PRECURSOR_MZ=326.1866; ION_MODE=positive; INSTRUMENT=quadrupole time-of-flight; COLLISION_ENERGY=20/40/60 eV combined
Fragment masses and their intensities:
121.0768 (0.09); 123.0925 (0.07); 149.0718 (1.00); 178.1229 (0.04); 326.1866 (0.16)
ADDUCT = [M+H]+
FORMULA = C19H23N3O2
SMILES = C(NC(=O)Nc1ccc(C)nc1C)C1(c2ccccc2)CC(O)C1
